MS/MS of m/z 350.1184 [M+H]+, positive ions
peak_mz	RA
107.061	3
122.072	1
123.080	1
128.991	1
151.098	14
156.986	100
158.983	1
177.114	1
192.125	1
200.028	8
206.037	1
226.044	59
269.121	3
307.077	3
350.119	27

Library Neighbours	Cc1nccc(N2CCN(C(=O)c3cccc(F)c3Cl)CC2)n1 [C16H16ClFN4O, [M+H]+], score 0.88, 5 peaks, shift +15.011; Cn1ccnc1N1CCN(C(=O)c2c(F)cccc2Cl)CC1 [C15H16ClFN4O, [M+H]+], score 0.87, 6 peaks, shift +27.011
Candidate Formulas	C16H17ClFN5O (+1.6 ppm), C18H17F2NO4 (-4.1 ppm), C12H25ClFNO5S (-4.2 ppm), C12H21FN5O2PS (-7.6 ppm); 86 CHNOPSFCl formulas within 10 ppm
Formula	C16H17ClFN5O
Fragments	226.044 C11H10ClFNO+; 200.028 C9H8ClFNO+; 156.986 C7H3ClFO+
Smiles	CNc1cc(N2CCN(C(=O)c3c(F)cccc3Cl)CC2)ncn1
Instrument	Bruker timsTOF Pro 2
Collision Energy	40 eV
Ccs	183.5
